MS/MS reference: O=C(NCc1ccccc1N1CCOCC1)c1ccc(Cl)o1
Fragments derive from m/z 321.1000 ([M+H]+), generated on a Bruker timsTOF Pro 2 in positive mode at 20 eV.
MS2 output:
{128.975   4; 158.001   6; 164.108   25; 176.108   100; 321.101   41}
CCS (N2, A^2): 171.3
